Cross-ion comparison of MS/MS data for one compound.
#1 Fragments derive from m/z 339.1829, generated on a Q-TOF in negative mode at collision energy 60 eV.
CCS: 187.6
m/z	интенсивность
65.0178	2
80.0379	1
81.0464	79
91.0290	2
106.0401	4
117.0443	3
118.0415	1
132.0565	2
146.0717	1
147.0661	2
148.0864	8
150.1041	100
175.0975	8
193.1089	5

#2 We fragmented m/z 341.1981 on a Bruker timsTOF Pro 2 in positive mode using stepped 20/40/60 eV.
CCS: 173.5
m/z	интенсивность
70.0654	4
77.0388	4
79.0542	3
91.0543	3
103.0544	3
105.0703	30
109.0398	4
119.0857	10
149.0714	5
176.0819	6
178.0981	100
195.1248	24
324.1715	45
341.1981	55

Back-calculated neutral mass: 340.1902 from 339.1829 as [M-H]-, 340.1908 from 341.1981 as [M+H]+.
Write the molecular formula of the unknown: C19H24N4O2
Can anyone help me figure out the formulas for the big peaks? from the [M-H]- precursor, 193.1089 C9H13N4O-; 175.0975 C9H11N4-; 150.1041 C8H12N3-; 148.0864 C8H10N3-; 81.0464 C4H5N2-
Structure, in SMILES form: Cc1ccc(CCC(=O)N2CCCC(c3cc(C(N)=O)[nH]n3)C2)cc1
